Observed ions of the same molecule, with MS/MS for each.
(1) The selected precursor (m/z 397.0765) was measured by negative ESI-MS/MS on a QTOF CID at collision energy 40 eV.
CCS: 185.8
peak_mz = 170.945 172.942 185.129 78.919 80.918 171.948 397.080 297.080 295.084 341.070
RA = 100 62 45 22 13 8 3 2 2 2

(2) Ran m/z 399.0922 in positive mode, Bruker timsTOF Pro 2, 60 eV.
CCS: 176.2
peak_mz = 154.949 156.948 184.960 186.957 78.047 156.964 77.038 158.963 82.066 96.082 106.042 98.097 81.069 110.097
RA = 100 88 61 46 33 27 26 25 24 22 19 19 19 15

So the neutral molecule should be 398.0838 from 397.0765 as [M-H]-, 398.0849 from 399.0922 as [M+H]+.
formula: C17H23BrN2O4
fragments: from the [M+H]+ precursor, 184.960 C7H6BrO+, 156.964 C6H6Br+, 154.949 C6H4Br+, 78.047 C6H6+, 77.038 C6H5+
smiles: CN(CC(=O)O)C1CCCN(C(=O)COc2cccc(Br)c2)CC1
